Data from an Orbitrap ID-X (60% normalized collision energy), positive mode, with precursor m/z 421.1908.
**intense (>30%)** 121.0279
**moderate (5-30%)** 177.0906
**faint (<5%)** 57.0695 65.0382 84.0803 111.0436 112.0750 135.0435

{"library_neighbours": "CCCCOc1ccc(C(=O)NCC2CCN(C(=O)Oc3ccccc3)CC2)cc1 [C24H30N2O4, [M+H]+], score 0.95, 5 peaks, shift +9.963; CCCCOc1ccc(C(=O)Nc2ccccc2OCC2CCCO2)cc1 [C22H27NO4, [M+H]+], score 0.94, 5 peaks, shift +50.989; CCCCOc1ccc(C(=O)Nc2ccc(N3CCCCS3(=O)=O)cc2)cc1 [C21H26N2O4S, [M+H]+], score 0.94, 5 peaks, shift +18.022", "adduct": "[M+H]+", "candidate_formulas": "C19H36Cl2F2OS (+0.8 ppm), C25H28ClF3 (+0.9 ppm), C20H28N4O4S (+0.9 ppm); 74 CHNOPSFCl formulas within 5 ppm", "formula": "C20H28N4O4S", "precursor_ion": "C20H29N4O4S+", "smiles": "CCCCOc1ccc(C(=O)N2CCCN(S(=O)(=O)c3cn(C)cn3)CC2)cc1"}
